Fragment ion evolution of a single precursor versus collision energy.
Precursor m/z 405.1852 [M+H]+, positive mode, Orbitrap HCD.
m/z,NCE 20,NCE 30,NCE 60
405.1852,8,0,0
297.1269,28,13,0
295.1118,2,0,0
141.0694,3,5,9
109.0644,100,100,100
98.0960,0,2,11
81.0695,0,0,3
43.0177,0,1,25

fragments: 297.1269 C14H21N2O3S+, 109.0644 C7H9O+, 98.0960 C6H12N+, 43.0177 C2H3O+
formula: C21H28N2O4S
smiles: CC(=O)c1cccc(S(=O)(=O)NCC2CCN(Cc3cc(C)oc3C)CC2)c1
